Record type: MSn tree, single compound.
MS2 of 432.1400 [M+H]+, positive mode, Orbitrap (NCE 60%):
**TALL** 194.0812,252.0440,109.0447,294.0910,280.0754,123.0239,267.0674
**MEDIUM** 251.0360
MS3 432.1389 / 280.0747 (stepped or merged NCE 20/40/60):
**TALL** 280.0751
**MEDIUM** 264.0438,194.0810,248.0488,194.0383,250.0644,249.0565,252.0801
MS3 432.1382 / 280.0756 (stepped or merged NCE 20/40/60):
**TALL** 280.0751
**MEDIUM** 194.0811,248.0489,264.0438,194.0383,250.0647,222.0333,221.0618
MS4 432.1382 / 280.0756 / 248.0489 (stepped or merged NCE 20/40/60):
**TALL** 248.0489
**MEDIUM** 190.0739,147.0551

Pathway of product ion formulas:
C21H23FN3O4S+, minus C9H9FO gives C12H14N3O3S+
Q: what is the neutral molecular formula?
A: C21H22FN3O4S
Q: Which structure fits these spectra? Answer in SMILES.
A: CCn1c(SCC(=O)c2ccc(F)cc2)nnc1-c1cc(OC)c(OC)c(OC)c1
